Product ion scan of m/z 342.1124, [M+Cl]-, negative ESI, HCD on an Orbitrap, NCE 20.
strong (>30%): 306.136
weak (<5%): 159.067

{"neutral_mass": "307.1433", "candidate_formulas": "C17H17N5O (-1.0 ppm), C14H26FNOS2 (-3.2 ppm), C16H21NO5 (+3.3 ppm), C14H18FN5O2 (-4.7 ppm); 12 CHNOPSFCl formulas within 5 ppm", "formula": "C17H17N5O", "fragments": "306.136 C17H16N5O-; 159.067 C8H7N4-", "smiles": "Cc1cc(C)cc(NC(=O)Cc2nc(-c3ccccn3)n[nH]2)c1", "name": "N~1~-(3,5-DIMETHYLPHENYL)-2-[3-(2-PYRIDYL)-1H-1,2,4-TRIAZOL-5-YL]ACETAMIDE"}
